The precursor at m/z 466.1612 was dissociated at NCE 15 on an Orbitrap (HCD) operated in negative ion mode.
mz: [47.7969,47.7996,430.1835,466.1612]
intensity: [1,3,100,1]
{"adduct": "[M+Cl]-", "formula": "C24H27F2NO4", "smiles": "C1C(=O)C2=C(CC1(C)C)NC(C)=C(C(=O)OCC1CCCO1)C2c1ccc(F)c(F)c1"}
